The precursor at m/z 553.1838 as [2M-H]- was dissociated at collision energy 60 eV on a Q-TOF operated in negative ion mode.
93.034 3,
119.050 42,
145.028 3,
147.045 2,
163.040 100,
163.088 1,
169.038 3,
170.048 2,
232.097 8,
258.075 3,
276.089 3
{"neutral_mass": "277.0950", "formula": "C14H15NO5", "fragments": "258.075 C14H12NO4-; 232.097 C13H14NO3-; 119.050 C8H7O-", "groups": "carboxylic acid; amide; benzene ring; morpholine", "smiles": "O=C(O)C1COCCN1C(=O)C1Cc2ccccc2O1"}
